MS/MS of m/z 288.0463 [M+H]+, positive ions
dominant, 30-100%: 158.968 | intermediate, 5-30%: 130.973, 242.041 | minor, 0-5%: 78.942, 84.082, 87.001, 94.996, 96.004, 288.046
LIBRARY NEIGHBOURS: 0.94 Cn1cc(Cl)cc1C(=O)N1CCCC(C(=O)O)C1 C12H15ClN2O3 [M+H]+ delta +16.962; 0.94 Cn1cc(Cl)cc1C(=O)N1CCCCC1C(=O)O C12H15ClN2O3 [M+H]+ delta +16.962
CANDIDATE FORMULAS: C12H14ClNO3S (+2.5 ppm), C18H6FNO2 (+2.7 ppm), C13H7ClFN5 (+5.7 ppm), C9H9F4NO5 (-9.3 ppm); 47 CHNOPSFCl formulas within 10 ppm
FORMULA: C12H14ClNO3S
PRECURSOR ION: C12H15ClNO3S+
NEUTRAL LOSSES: CH2O2 (formic acid (or H2O + CO)) to 242.041
GROUPS: carboxylic acid, amide, piperidine, thiophene, aryl chloride
NAME: 1-(3-chloro-4-methylthiophene-2-carbonyl)piperidine-2-carboxylic acid
SMILES: Cc1csc(C(=O)N2CCCCC2C(=O)O)c1Cl
INSTRUMENT: Bruker timsTOF Pro 2
COLLISION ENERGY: stepped 20/40/60 eV
CCS: 157.6
